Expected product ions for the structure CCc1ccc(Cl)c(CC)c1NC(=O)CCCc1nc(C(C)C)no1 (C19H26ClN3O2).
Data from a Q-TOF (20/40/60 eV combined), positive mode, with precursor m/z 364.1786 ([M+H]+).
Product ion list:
69.0087[7%]; 86.0604[11%]; 97.0287[7%]; 111.0556[21%]; 114.0554[5%]
139.0507[92%]; 164.0270[3%]; 181.0977[100%]; 182.0738[4%]; 184.0904[14%]
192.0570[8%]; 220.0891[5%]; 252.1157[5%]; 346.1684[6%]; 364.1791[29%]
CCS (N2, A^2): 188.7
